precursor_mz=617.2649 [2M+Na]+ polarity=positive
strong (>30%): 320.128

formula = C15H20FNO4
instrument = Bruker timsTOF Pro 2
collision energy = 20/40/60 eV combined
ccs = 255.9
